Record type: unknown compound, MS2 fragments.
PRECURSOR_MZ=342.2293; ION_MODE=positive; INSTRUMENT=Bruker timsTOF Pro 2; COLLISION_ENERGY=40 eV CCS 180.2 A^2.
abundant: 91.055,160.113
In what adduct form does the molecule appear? [M+H]+. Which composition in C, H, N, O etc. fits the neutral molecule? C19H27N5O. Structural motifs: amide, tertiary amine, benzene ring, pyrrolidine. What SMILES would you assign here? CC(C)c1nncn1CCNC(=O)C1CCCN1Cc1ccccc1.
